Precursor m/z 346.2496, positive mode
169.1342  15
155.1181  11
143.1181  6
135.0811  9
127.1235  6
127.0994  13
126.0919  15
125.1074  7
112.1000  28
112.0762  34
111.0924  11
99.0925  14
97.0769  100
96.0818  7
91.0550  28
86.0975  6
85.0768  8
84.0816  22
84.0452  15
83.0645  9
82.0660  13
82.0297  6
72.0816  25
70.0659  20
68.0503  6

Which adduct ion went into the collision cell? [M+H]+. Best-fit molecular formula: C20H31N3O2. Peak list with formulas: 112.1000 C6H12N2+; 112.0762 C6H10NO+; 97.0769 C5H9N2+. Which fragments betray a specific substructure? 70.0659 = pyrrolinium (proline/pyrrolidine immonium). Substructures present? lactam, tertiary amine, benzene ring, piperazine. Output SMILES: Cc1ccccc1OCCN1CCN(C2CCN(C(C)C)C2=O)CC1. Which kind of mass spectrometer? Bruker timsTOF Pro 2. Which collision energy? 60 eV. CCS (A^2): 184.2.
